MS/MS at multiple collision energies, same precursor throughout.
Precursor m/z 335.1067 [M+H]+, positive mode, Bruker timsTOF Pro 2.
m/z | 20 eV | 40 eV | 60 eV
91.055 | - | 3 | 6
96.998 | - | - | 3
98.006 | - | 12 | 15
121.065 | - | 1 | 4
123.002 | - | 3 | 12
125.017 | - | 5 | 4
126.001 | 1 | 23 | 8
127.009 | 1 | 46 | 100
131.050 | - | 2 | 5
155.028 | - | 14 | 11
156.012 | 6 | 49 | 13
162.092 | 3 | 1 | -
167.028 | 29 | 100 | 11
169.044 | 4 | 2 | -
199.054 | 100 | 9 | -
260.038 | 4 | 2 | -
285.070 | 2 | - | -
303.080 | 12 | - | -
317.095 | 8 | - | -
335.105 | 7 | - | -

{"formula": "C16H18N2O4S", "smiles": "COCc1nc(C(=O)N2CCOc3ccccc3C2CO)cs1"}
